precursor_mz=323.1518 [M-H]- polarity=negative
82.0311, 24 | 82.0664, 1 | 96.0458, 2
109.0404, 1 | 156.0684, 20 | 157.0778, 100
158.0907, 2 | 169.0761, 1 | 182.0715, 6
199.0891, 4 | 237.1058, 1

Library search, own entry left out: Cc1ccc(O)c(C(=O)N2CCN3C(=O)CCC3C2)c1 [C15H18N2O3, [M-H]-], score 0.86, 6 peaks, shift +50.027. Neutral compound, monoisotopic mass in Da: 324.1586. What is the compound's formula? C18H20N4O2. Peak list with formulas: 199.0891 C12H11N2O-, 182.0715 C11H8N3-, 157.0778 C10H9N2-, 156.0684 C10H8N2-, 82.0311 C4H4NO-. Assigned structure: Cc1[nH]c(-c2ccccc2)nc1C(=O)N1CCN2C(=O)CCC2C1. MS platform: Bruker timsTOF Pro 2. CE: 60 eV. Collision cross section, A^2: 182.2.
